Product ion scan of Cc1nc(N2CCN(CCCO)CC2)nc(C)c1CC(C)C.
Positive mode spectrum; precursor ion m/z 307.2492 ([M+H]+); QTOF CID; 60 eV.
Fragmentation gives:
Abundant [over 30%]:
162.103 [C9H12N3+]; 163.111
Less abundant [5 to 30%]:
121.076 [C7H9N2+]; 122.085 [C7H10N2+]; 161.095; 188.119 [C11H14N3+]; 206.166 [C12H20N3+]
Low abundance [up to 5%]:
94.065 [C6H8N+]; 148.088 [C8H10N3+]; 149.095; 160.087 [C9H10N3+]; 190.133 [C11H16N3+]
Collision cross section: 184.3
